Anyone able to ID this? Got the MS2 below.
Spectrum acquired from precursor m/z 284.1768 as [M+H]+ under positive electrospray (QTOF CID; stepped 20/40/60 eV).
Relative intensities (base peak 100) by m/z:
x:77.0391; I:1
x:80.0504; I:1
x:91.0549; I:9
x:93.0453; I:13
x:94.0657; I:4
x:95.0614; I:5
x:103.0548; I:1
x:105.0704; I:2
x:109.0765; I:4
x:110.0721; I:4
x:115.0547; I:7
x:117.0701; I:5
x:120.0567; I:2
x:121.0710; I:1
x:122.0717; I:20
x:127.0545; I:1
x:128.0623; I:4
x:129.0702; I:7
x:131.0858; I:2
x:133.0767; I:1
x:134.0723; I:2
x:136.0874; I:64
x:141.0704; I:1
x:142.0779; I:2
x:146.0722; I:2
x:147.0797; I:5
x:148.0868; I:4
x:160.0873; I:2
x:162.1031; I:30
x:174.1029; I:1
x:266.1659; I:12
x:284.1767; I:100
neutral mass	283.1685
precursor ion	C17H22N3O+
fragments	266.1659 C17H20N3+, 162.1031 C9H12N3+, 136.0874 C7H10N3+, 122.0717 C6H8N3+, 93.0453 C5H5N2+
neutral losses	H2O (water) to 266.1659
diagnostic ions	91.0549 = benzyl/tropylium
formula	C17H21N3O
rdbe	9
groups	alcohol; benzene ring; piperidine; pyrimidine
smiles	Cc1cnc(N2CCC(c3ccccc3)C(CO)C2)nc1
